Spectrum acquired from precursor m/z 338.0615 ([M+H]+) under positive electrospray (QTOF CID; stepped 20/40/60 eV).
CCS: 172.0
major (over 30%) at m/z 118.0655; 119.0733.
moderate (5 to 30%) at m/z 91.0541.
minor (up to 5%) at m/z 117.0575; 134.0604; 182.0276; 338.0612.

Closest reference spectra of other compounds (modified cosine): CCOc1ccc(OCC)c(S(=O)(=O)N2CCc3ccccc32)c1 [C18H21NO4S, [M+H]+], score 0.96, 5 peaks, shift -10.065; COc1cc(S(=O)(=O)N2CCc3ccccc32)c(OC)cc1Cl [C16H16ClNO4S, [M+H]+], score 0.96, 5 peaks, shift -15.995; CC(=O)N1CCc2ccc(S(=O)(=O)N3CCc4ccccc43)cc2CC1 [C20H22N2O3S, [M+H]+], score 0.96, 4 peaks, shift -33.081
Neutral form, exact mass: 337.0539
Formula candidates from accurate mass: C16H16ClNO3S (+0.8 ppm), C8H17ClFN3O6S (+9.4 ppm), C14H9F2N3O5 (+9.5 ppm); 99 CHNOPSFCl formulas within 10 ppm
Give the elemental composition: C16H16ClNO3S
Main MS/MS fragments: 119.0733 C8H9N+; 118.0655 C8H8N+; 91.0541 C7H7+
The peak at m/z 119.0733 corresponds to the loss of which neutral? C8H8ClO3S
Which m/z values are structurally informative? 91.0541 = benzyl/tropylium
Resolved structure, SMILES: CCOc1ccc(Cl)cc1S(=O)(=O)N1CCc2ccccc21
Compound: 1-(5-chloro-2-ethoxybenzenesulfonyl)-2,3-dihydro-1H-indole
